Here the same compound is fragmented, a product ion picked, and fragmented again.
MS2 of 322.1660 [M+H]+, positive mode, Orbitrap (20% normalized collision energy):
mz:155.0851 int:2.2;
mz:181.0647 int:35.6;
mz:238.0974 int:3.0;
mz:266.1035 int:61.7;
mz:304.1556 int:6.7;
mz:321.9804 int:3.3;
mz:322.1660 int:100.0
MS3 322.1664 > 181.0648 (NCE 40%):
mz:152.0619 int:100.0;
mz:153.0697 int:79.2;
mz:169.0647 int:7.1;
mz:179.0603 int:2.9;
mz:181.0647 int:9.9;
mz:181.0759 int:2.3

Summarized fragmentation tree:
C18H20N5O+ -(C5H11N5)-> C13H9O+
Formula	C18H19N5O
Smiles	CCCCn1nnc(NC(=O)c2ccc(-c3ccccc3)cc2)n1
Name	N-(2-butyl-2H-tetraazol-5-yl)[1,1'-biphenyl]-4-carboxamide
